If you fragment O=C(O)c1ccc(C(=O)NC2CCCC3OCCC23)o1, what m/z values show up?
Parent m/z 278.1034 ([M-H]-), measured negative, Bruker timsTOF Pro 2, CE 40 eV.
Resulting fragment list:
- [66.0344,4] = C4H4N-
- [109.0167,23] = C5H3NO2-
- [110.0247,100] = C5H4NO2-
- [132.0436,3]
- [164.1092,7] = C10H14NO-
- [204.1050,3] = C12H14NO2-
- [234.1133,12] = C13H16NO3-
